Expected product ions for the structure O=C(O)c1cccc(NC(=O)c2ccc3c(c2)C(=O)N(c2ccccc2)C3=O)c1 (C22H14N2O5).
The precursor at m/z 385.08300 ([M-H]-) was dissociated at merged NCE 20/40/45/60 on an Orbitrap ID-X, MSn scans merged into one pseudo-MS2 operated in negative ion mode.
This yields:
```text
41.99833 = 346
92.05046 = 573
162.01897 = 310
194.06099 = 354
196.07671 = 1000
222.05581 = 382
240.06601 = 405
385.08200 = 932
```
